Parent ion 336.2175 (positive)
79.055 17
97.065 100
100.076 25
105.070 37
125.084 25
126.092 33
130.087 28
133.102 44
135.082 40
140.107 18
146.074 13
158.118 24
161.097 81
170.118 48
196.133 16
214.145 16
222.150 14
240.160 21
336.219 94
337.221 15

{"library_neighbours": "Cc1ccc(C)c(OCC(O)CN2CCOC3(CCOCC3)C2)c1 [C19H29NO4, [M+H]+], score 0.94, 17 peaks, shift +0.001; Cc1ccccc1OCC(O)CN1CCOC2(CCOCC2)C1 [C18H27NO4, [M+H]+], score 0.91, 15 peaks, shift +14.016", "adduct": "[M+H]+", "formula": "C19H29NO4", "fragments": "170.118 C9H16NO2+, 161.097 C11H13O+, 97.065 C6H9O+", "smiles": "Cc1cc(C)cc(OCC(O)CN2CCOC3(CCOCC3)C2)c1", "instrument": "Bruker timsTOF Pro 2", "collision_energy": "40 eV", "ccs": "182.7"}
